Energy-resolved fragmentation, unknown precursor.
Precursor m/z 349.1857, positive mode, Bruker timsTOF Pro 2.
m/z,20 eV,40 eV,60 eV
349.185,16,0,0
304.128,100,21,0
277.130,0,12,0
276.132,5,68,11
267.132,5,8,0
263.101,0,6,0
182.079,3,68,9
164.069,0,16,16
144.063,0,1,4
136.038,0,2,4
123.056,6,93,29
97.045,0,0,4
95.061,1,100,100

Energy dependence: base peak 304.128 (C13H17F3N3O2+) at low CE -> 95.061 (C5H7N2+) at high CE.
ADDUCT	[M+H]+
FRAGMENTS	304.128 C13H17F3N3O2+; 277.130 C11H16F3N4O+; 276.132 C12H17F3N3O+; 182.079 C7H11F3NO+; 164.069 C7H9F3N+; 123.056 C6H7N2O+; 95.061 C5H7N2+
FORMULA	C15H23F3N4O2
SMILES	CN(C)C(C(=O)N1CCC(CO)(C(F)(F)F)CC1)c1cncn1C
